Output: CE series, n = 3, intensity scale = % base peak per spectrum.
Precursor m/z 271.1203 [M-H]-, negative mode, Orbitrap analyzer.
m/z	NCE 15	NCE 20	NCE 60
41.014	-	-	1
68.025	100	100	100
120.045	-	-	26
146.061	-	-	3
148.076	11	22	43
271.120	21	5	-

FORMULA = C14H16N4O2
NAME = 1-(8-hydroxy-1,2,3,4-tetrahydroquinolin-1-yl)-2-(1H-1,2,4-triazol-1-yl)propan-1-one
SMILES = C1CCc2cccc(O)c2N1C(=O)C(C)n1cncn1
